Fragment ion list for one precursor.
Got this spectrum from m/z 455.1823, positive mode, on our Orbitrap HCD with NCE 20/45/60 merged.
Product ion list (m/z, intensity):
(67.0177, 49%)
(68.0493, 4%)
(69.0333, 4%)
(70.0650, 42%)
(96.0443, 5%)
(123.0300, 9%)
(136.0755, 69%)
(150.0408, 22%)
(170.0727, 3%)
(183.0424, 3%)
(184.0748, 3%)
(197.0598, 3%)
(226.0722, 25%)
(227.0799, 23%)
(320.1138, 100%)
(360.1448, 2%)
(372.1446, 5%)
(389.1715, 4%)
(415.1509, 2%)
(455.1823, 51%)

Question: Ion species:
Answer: [M+H]+
Question: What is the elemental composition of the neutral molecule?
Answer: C25H22N6O3
Question: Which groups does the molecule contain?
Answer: amide, aniline nitrogen, benzene ring, pyrrolidine, imidazole, pyrimidine, alkyne
Question: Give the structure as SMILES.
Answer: CC#CC(=O)N1CCC(n2c(=O)n(-c3ccc(Oc4ccccc4)cc3)c3c(N)ncnc32)C1
Question: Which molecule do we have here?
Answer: Tirabrutinib
